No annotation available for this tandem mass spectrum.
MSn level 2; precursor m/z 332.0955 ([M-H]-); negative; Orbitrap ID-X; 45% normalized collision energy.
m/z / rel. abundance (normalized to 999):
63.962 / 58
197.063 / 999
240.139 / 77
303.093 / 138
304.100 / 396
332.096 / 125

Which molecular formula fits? C17H19NO4S. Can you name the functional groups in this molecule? aniline nitrogen; sulfonamide; benzene ring. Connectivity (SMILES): c1c(NS(=O)(=O)c2ccc(C(C)(C)C)cc2)ccc2c1OCO2.
